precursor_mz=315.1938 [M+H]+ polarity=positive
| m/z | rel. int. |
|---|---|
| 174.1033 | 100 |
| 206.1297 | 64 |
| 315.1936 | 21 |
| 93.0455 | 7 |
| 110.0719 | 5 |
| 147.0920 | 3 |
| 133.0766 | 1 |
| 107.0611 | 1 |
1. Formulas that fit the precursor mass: C16H22N6O (+3.2 ppm), C11H28FN4O3P (-5.7 ppm), C21H24F2 (+6.1 ppm); 22 CHNOPSFCl formulas within 10 ppm
2. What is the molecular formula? C16H22N6O
3. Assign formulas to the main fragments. 206.1297 C11H16N3O+, 174.1033 C10H12N3+, 93.0455 C5H5N2+
4. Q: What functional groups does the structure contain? methoxy; pyrrolidine; pyrimidine
5. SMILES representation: COC1CC(c2nnc3n2CCC3)N(c2ncc(C)c(C)n2)C1
6. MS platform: Bruker timsTOF Pro 2
7. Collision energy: 20/40/60 eV combined
8. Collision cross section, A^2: 176.3
